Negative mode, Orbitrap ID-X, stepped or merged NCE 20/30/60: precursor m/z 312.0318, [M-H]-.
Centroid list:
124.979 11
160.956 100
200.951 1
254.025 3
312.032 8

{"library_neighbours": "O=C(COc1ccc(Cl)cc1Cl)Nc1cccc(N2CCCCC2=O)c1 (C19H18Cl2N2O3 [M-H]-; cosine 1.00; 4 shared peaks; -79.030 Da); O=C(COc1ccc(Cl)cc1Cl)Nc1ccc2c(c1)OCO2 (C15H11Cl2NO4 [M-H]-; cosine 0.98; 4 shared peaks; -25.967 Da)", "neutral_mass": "313.0385", "candidate_formulas": "C10H16ClNO6S (+1.2 ppm), C11H11F4NO3S (-1.6 ppm), C13H13Cl2N3O2 (+1.9 ppm), C9H6ClF2N9 (-3.8 ppm); 32 CHNOPSFCl formulas within 5 ppm", "formula": "C13H13Cl2N3O2", "smiles": "Cc1cc(NC(=O)COc2ccc(Cl)cc2Cl)n(C)n1"}
